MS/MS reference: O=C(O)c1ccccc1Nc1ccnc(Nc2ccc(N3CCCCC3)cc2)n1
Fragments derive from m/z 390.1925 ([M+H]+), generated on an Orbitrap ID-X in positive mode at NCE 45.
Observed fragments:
- over 30%: 161.1199 [C11H15N+] 372.1816 [C22H22N5O+]
- 5 to 30%: 160.1122 [C11H14N+] 175.1232 [C11H15N2+] 176.1310 [C11H16N2+] 345.1709 390.1924 [C22H24N5O2+]
- up to 5%: 120.0444 [C7H6NO+] 170.0715 [C10H8N3+] 185.1075 186.0663 [C10H8N3O+] 287.0929 [C17H11N4O+] 303.1118 316.1197 [C18H14N5O+] 331.1552 371.1714
